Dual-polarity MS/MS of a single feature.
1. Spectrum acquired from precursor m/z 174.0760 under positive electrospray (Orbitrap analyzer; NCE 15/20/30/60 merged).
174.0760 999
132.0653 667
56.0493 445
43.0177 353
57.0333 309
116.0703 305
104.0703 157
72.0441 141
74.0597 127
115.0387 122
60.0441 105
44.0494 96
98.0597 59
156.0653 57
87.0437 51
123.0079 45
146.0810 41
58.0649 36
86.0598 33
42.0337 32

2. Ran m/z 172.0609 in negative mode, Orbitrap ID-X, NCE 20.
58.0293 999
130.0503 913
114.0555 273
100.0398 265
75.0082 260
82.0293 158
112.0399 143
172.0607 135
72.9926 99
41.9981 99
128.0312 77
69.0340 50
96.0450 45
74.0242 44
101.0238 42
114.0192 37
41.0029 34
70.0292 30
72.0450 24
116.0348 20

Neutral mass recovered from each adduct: 173.0687 from 174.0760 as [M+H]+, 173.0682 from 172.0609 as [M-H]-.
{"formula": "C7H11NO4", "fragments": "from the [M-H]- precursor, 130.0503 C5H8NO3-, 114.0555 C5H8NO2-, 100.0398 C4H6NO2-, 75.0082 C2H3O3-, 58.0293 C2H4NO-", "smiles": "CC(=O)N1CC(OCC(=O)O)C1"}
